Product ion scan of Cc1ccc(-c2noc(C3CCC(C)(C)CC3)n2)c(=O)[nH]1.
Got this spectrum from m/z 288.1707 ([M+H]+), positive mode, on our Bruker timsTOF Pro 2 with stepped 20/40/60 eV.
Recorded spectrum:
peak_mz | Abundance | label
:-: | :-: | :-:
69.0704 | 23 | C5H9+
95.0611 | 4 | C5H7N2+
105.0457 | 10 | C6H5N2+
111.1177 | 21 | C8H15+
123.0562 | 2 | C6H7N2O+
132.0566 | 7 | C7H6N3+
150.0671 | 94 | C7H8N3O+
288.1710 | 100 | C16H22N3O2+
CCS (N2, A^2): 172.7
